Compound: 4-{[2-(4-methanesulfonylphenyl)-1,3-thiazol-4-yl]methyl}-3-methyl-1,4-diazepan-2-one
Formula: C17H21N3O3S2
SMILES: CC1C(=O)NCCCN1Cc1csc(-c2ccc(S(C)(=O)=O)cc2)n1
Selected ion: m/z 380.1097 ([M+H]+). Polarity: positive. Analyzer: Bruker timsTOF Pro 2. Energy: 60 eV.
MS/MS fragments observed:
peak_mz: 252.016 201.062 182.028 173.030 146.019 120.044 84.082 70.996
Int.: 100.0 2.7 41.1 3.9 3.2 2.6 3.2 31.9
assignment: [C11H10NO2S2+] - - - - - [C5H10N+] -
Collision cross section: 194.3
